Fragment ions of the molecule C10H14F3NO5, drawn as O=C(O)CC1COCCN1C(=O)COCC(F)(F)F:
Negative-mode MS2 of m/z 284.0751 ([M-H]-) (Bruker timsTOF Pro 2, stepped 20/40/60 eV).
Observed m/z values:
strong (>30%): 200.073 [C9H11FNO3-] 284.076 [C10H13F3NO5-] 240.086 [C9H13F3NO3-] 220.080 172.078 144.067 [C6H10NO3-] 152.072 [C8H10NO2-]
medium (5-30%): 94.030 [C5H4NO-]
CCS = 158.6
